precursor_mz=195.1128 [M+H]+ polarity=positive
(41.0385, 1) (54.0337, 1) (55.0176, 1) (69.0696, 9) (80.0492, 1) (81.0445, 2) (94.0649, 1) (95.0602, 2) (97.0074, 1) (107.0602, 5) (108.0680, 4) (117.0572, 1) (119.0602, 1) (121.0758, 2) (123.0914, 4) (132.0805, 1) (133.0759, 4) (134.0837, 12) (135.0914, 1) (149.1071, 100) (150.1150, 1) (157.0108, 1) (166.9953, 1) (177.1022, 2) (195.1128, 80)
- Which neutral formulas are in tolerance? C10H14N2O2 (0.0 ppm), C5H15ClN6 (+4.4 ppm)
- Neutral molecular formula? C10H14N2O2
- Structure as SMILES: CC1CCCn2c(CC(=O)O)cnc21
- Instrument: Orbitrap ID-X
- CE: stepped or merged NCE 20/45/60
